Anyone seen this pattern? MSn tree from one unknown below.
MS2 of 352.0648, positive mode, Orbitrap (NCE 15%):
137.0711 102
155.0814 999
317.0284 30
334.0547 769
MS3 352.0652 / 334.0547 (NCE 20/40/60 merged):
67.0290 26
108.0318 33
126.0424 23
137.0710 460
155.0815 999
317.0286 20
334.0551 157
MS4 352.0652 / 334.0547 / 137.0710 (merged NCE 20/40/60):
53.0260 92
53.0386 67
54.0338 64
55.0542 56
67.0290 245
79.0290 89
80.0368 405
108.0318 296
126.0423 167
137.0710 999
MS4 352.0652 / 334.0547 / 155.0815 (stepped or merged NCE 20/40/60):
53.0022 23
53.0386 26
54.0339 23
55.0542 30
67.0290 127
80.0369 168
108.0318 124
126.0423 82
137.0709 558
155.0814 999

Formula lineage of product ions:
C15H19BrN3O2+, minus H2O gives C15H17BrN3O+, minus C8H8BrN gives C7H9N2O+
ADDUCT: [M+H]+
FORMULA: C15H18BrN3O2
SMILES: CCCc1cc(C(=O)NCC(O)c2cccc(Br)c2)n[nH]1
